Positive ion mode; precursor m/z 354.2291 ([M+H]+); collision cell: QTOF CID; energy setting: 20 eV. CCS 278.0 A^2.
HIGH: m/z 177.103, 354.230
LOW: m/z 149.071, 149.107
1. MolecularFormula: C20H27N5O
2. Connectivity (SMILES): c1cnc(N2CCOCC2)c(CNC2CCN(c3ccncc3)CC2)c1
3. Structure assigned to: N-{[2-(morpholin-4-yl)pyridin-3-yl]methyl}-1-(pyridin-4-yl)piperidin-4-amine
